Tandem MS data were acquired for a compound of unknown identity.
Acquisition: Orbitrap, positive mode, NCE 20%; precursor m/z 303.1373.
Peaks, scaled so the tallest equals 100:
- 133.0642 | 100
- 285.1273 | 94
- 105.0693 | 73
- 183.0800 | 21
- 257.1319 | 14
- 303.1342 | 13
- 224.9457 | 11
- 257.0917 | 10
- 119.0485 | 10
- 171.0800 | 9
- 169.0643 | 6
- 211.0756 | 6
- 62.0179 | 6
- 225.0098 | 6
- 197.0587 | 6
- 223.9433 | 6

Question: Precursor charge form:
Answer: [M+H]+
Question: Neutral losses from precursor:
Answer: H2O (water) to 285.1273
Question: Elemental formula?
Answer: C21H18O2
Question: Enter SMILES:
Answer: Cc1ccc(C(=O)COc2ccccc2-c2ccccc2)cc1
